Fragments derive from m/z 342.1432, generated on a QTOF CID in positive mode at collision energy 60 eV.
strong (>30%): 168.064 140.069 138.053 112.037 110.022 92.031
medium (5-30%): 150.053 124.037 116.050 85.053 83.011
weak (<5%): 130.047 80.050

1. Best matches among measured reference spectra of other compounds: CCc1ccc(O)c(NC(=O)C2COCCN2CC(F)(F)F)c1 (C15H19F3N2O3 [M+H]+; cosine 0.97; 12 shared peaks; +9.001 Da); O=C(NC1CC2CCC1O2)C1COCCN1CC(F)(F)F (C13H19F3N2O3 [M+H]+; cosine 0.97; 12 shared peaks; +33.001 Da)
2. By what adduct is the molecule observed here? [M+H]+
3. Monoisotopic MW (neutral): 341.1351
4. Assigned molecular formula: C16H18F3N3O2
5. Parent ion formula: C16H19F3N3O2+
6. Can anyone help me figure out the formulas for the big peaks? 168.064 C6H9F3NO+, 140.069 C5H9F3N+, 138.053 C5H7F3N+, 112.037 C3H5F3N+, 92.031 C3H4F2N+
7. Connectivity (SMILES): CN(Cc1cccc(C#N)c1)C(=O)C1COCCN1CC(F)(F)F
